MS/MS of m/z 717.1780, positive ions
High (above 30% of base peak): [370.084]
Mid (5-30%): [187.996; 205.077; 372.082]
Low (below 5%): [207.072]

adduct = [2M+Na]+
neutral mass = 347.0940
formula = C16H17N3O4S
rdbe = 10
smiles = C(c1nc2c(s1)CCCC2)N(C)C(=O)c1cccc([N+](=O)[O-])c1O
instrument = Bruker timsTOF Pro 2
collision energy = 20/40/60 eV combined
ccs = 245.8
